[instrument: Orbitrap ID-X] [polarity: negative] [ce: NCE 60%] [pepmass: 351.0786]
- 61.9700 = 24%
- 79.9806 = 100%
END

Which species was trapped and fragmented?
[M+Cl]-
State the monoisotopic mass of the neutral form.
316.1093
Formula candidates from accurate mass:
C13H20N2O5S (-0.3 ppm), C9H16F4N6S (-0.4 ppm), C12H22ClFO6 (+1.0 ppm); 28 CHNOPSFCl formulas within 5 ppm
Which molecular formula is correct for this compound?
C13H20N2O5S
Fragment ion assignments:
79.9806 H2NO2S-; 61.9700 NOS-
Structure, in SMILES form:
CCC1(NC(=O)c2cc(S(N)(=O)=O)c(C)o2)CCOCC1
